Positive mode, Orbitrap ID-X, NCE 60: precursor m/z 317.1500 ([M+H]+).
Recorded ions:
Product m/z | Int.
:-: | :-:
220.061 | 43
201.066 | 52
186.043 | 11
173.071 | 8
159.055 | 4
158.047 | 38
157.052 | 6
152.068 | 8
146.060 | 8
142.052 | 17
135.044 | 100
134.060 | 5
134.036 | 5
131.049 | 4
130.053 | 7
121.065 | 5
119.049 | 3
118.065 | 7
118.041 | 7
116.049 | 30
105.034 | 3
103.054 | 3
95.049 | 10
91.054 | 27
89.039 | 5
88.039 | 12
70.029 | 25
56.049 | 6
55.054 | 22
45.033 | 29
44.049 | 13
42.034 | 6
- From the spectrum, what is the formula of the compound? C17H20N2O4
- Candidate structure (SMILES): COc1ccccc1-c1cc(C(=O)N2CCOCCC2C)no1
